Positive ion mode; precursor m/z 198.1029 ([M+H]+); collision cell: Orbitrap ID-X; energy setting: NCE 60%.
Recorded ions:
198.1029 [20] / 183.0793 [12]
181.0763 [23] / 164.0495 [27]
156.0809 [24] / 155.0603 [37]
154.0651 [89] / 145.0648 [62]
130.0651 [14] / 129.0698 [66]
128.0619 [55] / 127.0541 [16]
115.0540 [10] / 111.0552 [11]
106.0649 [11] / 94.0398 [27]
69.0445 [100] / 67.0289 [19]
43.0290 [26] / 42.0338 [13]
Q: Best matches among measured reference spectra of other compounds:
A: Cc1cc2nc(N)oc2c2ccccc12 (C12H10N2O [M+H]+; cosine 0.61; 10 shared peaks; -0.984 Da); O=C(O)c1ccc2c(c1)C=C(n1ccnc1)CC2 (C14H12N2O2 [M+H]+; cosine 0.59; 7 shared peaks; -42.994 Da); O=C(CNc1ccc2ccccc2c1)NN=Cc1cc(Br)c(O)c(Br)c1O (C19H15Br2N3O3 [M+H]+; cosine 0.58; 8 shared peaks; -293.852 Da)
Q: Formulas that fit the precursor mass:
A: C12H11N3 (+1.7 ppm), C9H12FN3O (-4.1 ppm)
Q: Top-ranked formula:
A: C12H11N3
Q: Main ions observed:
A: 181.0763 C12H9N2+; 164.0495 C12H6N+; 94.0398 C4H4N3+
Q: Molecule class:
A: Benzene and substituted derivatives / Styrenes
Q: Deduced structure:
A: Nc1nccc(C=Cc2ccccc2)n1
